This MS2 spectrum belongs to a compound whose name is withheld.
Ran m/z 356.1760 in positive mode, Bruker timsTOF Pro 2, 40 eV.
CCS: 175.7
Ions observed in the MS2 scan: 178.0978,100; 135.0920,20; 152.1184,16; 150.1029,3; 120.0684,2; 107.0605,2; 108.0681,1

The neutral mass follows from [M+H]+ as 356.1760 - 1.0073 = 355.1687 Da.
46 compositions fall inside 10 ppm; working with C15H25N5O3S (+2.6 ppm; RDBE 6).
How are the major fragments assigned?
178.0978 C9H12N3O+, loss of C6H14N2O2S
152.1184 C8H14N3+, loss of C7H12N2O3S
150.1029 C8H12N3+, loss of C7H14N2O3S
135.0920 C8H11N2+, loss of C7H15N3O3S
Substructures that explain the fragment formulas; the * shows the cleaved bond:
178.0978 *C(=O)N1CCC(c2ncc[nH]2)CC1
152.1184 *N1CCC(c2ncc[nH]2)CC1
150.1029 *N1CCC(c2ncc[nH]2)CC1
135.0920 *CCC(CC*)c1ncc[nH]1
Confirmed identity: 4-(1H-imidazol-2-yl)-N-[(1-methanesulfonylpyrrolidin-3-yl)methyl]piperidine-1-carboxamide, C15H25N5O3S, CS(=O)(=O)N1CCC(CNC(=O)N2CCC(c3ncc[nH]3)CC2)C1
